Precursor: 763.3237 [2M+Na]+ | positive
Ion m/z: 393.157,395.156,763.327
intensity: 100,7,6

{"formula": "C16H26N4O4S", "instrument": "Bruker timsTOF Pro 2", "collision_energy": "20 eV", "ccs": "260.4"}
